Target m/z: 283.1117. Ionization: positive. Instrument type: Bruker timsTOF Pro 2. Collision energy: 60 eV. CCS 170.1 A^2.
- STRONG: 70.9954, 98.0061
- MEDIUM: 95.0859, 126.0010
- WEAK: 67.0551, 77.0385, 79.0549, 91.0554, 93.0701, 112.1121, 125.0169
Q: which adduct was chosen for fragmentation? [M+H]+. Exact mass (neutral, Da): 282.1038. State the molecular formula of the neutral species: C13H18N2O3S. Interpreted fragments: 126.0010 C5H4NOS+, 98.0061 C4H4NS+, 95.0859 C7H11+, 93.0701 C7H9+, 67.0551 C5H7+. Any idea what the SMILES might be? O=C(Cc1cscn1)NC(C(=O)O)C1CCCCC1.
